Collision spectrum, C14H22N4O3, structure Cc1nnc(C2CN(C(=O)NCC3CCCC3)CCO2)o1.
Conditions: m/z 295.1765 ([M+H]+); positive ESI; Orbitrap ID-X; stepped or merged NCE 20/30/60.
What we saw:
tall (> 30 %) | 170.0924
medium (5–30 %) | 58.0649	72.0441	85.0393	86.0597	141.0656	168.0768	295.1763
